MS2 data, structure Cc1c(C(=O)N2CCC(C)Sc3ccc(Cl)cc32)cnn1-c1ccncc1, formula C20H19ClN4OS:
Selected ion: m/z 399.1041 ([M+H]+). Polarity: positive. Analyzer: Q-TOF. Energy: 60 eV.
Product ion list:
- 79.0424   62
- 93.0453   9
- 107.0611   10
- 118.0535   31
- 119.0588   29
- 120.0449   11
- 121.0404   27
- 130.0657   24
- 131.0625   25
- 145.0402   100
- 158.0713   24
- 159.0762   81
- 160.0837   9
- 169.9832   17
- 186.0666   33
- 327.0474   9
